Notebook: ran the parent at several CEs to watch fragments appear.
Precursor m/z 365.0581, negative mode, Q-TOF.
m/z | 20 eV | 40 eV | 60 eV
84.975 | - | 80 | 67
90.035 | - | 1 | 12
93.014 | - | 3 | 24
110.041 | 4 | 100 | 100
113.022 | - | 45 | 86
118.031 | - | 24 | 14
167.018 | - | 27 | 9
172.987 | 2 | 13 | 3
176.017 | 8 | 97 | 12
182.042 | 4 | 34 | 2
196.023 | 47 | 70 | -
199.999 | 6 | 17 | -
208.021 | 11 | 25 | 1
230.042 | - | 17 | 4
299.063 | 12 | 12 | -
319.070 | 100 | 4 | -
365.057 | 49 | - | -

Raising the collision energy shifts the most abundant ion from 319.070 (C16H10F3N2O2-) to 110.041 (C6H5FN-).
{"adduct": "[M-H]-", "fragments": "319.070 C16H10F3N2O2-, 299.063 C16H9F2N2O2-, 199.999 C8H4F2NOS-, 182.042 C9H6F2NO-, 176.017 C9H6NOS-, 110.041 C6H5FN-, 93.014 C6H2F-, 90.035 C6H4N-", "formula": "C17H13F3N2O2S", "smiles": "O=C(Nc1ccccc1F)C1CSCN1C(=O)c1ccc(F)c(F)c1"}
